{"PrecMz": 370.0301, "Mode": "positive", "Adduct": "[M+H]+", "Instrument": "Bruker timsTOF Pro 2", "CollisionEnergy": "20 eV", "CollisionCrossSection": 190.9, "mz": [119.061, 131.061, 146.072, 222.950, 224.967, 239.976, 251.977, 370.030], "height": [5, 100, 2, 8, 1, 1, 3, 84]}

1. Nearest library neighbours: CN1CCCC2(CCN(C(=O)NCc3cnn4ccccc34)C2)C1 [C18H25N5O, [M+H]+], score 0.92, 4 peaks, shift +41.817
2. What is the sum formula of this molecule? C16H12BrN5O
3. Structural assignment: O=C(NCc1ccc2c[nH]nc2c1)c1c[nH]c2ncc(Br)cc12
